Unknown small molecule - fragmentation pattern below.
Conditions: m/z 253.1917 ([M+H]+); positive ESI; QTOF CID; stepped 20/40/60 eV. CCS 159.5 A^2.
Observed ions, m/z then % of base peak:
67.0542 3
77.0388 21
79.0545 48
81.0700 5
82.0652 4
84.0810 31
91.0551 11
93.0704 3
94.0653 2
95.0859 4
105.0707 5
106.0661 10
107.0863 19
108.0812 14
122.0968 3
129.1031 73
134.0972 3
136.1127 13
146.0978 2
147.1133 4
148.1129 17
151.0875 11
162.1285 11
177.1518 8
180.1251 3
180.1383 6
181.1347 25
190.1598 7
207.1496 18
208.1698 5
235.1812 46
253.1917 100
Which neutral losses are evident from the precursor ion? H2O (water) to 235.1812. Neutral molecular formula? C14H24N2O2. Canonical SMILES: CC1(C)CN(CC(N)=O)CC2(CC3CCC2C3)O1.
